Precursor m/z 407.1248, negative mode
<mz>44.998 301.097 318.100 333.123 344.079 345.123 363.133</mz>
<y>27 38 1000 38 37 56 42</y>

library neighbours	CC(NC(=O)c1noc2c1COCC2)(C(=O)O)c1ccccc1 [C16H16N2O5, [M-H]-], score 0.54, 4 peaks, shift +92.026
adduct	[M-H]-
neutral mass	408.1321
candidate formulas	C22H20N2O6 (-0.1 ppm), C14H22ClFN6O5 (-0.9 ppm), C15H20N8O4S (-1.8 ppm), C13H26ClFN2O9 (+2.4 ppm); 94 CHNOPSFCl formulas within 5 ppm
formula	C22H20N2O6
smiles	CCC1(O)C(=O)OCc2c1cc1n(c2=O)C(OCCO)c2cc3ccccc3nc2-1
instrument	Orbitrap ID-X
collision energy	NCE 20
